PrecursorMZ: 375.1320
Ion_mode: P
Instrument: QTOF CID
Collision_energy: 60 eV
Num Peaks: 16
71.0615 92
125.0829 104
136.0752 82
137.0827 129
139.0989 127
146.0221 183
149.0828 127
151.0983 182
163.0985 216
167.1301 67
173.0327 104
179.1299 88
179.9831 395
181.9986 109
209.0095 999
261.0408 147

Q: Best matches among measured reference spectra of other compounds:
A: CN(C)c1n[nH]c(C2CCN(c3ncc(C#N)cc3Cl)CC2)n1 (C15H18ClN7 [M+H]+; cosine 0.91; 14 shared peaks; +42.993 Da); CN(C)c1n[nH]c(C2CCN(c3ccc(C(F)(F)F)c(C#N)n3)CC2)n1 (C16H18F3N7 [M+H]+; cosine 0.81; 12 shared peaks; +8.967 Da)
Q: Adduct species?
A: [M+H]+
Q: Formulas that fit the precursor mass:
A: C12H19ClF4N6O (+0.6 ppm), C15H18ClF3N6 (+3.7 ppm), C13H14F4N8O (+5.5 ppm); 118 CHNOPSFCl formulas within 10 ppm
Q: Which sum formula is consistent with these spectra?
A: C15H18ClF3N6
Q: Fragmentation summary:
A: 209.0095 C7H5ClF3N2+; 179.9831 C6H2ClF3N+; 163.0985 C8H11N4+
Q: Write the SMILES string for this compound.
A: n1cc(C(F)(F)F)cc(Cl)c1N1CCC(c2nc(N(C)C)n[nH]2)CC1
